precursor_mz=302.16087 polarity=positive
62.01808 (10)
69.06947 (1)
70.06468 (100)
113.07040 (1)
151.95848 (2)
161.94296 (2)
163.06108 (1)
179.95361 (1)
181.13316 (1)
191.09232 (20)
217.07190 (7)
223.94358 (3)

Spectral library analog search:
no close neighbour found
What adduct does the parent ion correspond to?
[M+H]+
Empirical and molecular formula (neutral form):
C15H19N5O2
Fragmentation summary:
217.07190 C10H9N4O2+, 191.09232 C9H11N4O+, 70.06468 C4H8N+
Proposed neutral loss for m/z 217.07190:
C5H11N
Report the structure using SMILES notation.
N#Cc1nccnc1OC1CCN(C(=O)NC2CCCC2)C1
Instrument:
Orbitrap ID-X
CE:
NCE 30%
